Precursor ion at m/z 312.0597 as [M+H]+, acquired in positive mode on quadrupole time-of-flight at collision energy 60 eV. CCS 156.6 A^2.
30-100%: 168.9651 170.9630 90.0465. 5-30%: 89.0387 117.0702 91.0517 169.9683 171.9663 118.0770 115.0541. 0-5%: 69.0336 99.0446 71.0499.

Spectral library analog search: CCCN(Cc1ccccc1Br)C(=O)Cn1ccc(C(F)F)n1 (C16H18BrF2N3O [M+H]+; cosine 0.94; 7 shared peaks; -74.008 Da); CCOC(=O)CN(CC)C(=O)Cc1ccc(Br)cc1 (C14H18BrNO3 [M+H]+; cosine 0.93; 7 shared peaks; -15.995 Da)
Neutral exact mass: 311.0521
Determine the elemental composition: C14H18BrNO2
Ion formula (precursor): C14H19BrNO2+
Rings/DBs: 6
In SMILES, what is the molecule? C1CC(C(=O)NC(C)Cc2ccccc2Br)CO1
